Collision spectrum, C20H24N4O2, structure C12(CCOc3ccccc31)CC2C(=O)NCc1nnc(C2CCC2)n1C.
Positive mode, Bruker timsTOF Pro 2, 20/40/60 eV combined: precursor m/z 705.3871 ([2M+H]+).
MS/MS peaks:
{"peak_list": [[150.104,4],[167.130,24],[187.076,3],[353.199,100],[705.389,2]]}
